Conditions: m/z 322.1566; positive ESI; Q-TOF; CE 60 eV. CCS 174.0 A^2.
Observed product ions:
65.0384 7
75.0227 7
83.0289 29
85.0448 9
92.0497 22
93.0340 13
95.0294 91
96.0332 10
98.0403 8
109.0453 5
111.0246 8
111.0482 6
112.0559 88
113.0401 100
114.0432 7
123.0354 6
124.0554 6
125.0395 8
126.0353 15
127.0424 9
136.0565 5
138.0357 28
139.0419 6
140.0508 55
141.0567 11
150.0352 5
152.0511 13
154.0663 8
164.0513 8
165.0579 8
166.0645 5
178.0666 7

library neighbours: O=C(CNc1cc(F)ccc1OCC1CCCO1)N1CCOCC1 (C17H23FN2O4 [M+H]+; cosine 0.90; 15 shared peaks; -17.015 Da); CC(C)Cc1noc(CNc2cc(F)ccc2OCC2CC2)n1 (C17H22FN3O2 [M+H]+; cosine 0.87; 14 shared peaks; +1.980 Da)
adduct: [M+H]+
formula: C16H20FN3O3
smiles: C1CCC(COc2ccc(F)cc2NCc2nc(CC)no2)O1
